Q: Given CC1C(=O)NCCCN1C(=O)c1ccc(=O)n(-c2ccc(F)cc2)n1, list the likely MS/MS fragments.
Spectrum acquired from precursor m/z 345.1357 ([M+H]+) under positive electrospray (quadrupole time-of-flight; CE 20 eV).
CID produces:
217.0415 ... 7.2 = C11H6FN2O2+ | 246.0685 ... 2.4 = C12H9FN3O2+ | 274.0993 ... 71.1 = C14H13FN3O2+ | 317.1417 ... 100.0 = C16H18FN4O2+ | 345.1356 ... 34.2 = C17H18FN4O3+
CCS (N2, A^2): 177.2
